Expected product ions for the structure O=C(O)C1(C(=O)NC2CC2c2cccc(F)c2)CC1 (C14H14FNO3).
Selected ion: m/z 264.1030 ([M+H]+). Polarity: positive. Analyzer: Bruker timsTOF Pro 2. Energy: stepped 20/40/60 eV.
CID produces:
95.0129: 50 <C5H3O2+>
109.0453: 26 <C7H6F+>
113.0235: 85 <C5H5O3+>
115.0545: 37 <C9H7+>
133.0449: 29 <C9H6F+>
135.0608: 64 <C9H8F+>
142.0501: 8 <C6H8NO3+>
152.0874: 100 <C9H11FN+>
178.0668: 18 <C10H9FNO+>
205.0669: 16
246.0919: 56 <C14H13FNO2+>
264.1026: 57 <C14H15FNO3+>
Collision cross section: 157.7
